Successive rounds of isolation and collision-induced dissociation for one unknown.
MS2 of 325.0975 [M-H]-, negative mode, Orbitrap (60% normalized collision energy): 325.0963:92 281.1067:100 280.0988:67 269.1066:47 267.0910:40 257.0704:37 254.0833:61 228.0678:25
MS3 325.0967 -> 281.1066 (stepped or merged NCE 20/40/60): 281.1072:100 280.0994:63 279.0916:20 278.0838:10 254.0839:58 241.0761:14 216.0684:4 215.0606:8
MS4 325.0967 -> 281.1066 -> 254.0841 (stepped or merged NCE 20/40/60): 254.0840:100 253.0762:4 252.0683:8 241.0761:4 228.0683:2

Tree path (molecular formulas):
C21H13N2O2- -(CO2)-> C20H13N2- -(C2H3)-> C18H10N2-
Chemical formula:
C21H14N2O2
In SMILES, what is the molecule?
c1(-c2ccc(-c3c(O)cccc3O)cc2)ccc2[nH]cc(C#N)c2c1
